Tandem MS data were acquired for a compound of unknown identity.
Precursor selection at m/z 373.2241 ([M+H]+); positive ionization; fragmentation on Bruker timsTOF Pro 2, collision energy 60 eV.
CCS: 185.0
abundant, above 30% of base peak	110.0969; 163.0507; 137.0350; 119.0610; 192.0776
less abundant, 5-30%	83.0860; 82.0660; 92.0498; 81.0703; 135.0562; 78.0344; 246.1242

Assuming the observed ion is [M+H]+, M is 373.2241 - 1.0073 = 372.2168 Da.
49 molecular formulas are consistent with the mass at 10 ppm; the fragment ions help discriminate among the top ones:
C17H29FN4O4 -1.2 ppm, 66%
C20H28N4O3 +1.8 ppm, 91%
C18H33N2O4P -2.6 ppm, 66%
C14H29N8O2P +4.6 ppm, 92%
C13H25FN10O2 +6.0 ppm, 87%
Equal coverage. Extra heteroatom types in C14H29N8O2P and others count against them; C20H28N4O3 stands (+1.8 ppm, RDBE 9).
Interpreting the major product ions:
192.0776 C9H10N3O2+, loss of C11H19NO
163.0507 C8H7N2O2+, loss of C12H22N2O
137.0350 C6H5N2O2+, loss of C14H24N2O
119.0610 C7H7N2+, loss of C13H22N2O3
110.0969 C7H12N+, loss of C13H17N3O3
83.0860 C6H11+, loss of C14H18N4O3
82.0660 C5H8N+, loss of C15H21N3O3
Observed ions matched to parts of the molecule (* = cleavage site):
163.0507 *CCn1c(=O)oc2cccnc21
137.0350 *n1c(=O)oc2cccnc21
110.0969 *CCN1CCC(*)CC1
83.0860 *CC1CCCC1
Output: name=2-cyclopentyl-N-[1-(2-{2-oxo-2H,3H-[1,3]oxazolo[4,5-b]pyridin-3-yl}ethyl)piperidin-4-yl]acetamide; formula=C20H28N4O3; smiles=O=C(CC1CCCC1)NC1CCN(CCn2c(=O)oc3cccnc32)CC1
